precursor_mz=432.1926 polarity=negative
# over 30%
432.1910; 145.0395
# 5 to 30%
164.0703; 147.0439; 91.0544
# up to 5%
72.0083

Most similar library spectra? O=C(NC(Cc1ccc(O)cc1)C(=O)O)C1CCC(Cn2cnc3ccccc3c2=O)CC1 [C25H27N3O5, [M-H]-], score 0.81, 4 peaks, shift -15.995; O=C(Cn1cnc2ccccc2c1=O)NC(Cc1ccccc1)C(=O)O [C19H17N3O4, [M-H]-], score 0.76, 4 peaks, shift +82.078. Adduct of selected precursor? [M-H]-. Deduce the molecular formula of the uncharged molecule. C25H27N3O4. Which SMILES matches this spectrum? c1ccc(CC(NC(=O)C2CCC(Cn3cnc4ccccc4c3=O)CC2)C(=O)O)cc1. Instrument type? Orbitrap ID-X. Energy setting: stepped or merged NCE 20/45/60.
